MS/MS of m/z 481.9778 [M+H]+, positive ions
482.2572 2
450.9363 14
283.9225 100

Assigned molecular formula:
C18H14BrCl2N5O2
Functional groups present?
amide, benzene ring, pyridine, pyrazole, aryl chloride, aryl bromide
Predicted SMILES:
CNC(=O)c1cc(Cl)cc(C)c1NC(=O)c1cc(Br)nn1-c1ncccc1Cl
Library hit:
Chlorantraniliprole
MS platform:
Orbitrap ID-X
CE:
15% (normalized)
